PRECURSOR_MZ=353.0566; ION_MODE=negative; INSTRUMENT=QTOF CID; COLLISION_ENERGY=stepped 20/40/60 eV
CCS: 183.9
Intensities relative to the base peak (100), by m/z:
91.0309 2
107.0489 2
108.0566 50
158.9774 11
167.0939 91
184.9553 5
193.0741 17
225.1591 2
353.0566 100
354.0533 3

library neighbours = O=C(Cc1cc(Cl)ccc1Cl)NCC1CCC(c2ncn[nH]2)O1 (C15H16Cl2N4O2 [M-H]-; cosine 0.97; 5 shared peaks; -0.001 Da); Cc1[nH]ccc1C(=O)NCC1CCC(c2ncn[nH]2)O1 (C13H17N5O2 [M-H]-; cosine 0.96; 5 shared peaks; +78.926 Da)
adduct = [M-H]-
neutral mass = 354.0650
candidate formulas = C13H14N4O6S (+1.3 ppm), C15H16Cl2N4O2 (-3.3 ppm), C7H18ClF2N6O2PS (+9.2 ppm); 143 CHNOPSFCl formulas within 10 ppm
formula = C15H16Cl2N4O2
fragments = 167.0939 C7H11N4O-, 158.9774 C7H5Cl2-, 108.0566 C5H6N3-
smiles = O1C(CNC(=O)Cc2cccc(Cl)c2Cl)CCC1c1ncn[nH]1
